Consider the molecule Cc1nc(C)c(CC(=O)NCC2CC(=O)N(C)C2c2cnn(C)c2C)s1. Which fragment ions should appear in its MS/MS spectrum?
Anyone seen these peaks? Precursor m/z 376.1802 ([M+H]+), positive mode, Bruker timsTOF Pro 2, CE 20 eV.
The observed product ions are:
110.061:67[C6H8NO+] 149.108:2[C9H13N2+] 175.087:5[C10H11N2O+] 183.059:10[C8H11N2OS+] 194.129:9[C10H16N3O+] 206.130:100[C11H16N3O+] 280.112:14[C13H18N3O2S+] 376.181:21[C18H26N5O2S+]
